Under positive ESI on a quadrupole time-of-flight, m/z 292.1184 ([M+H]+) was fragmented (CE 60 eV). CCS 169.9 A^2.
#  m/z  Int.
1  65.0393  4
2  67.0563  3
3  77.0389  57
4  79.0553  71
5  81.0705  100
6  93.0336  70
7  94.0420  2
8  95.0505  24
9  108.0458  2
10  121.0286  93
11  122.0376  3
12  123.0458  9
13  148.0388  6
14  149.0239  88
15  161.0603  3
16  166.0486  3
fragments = 149.0239 C8H5O3+, 123.0458 C7H7O2+, 121.0286 C7H5O2+, 95.0505 C6H7O+, 93.0336 C6H5O+, 81.0705 C6H9+, 79.0553 C6H7+, 77.0389 C6H5+
diagnostic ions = 77.0389 = phenyl
formula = C15H17NO5
groups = carboxylic acid, amide, benzene ring
smiles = O=C(NC1CCC(C(=O)O)CC1)c1ccc2c(c1)OCO2
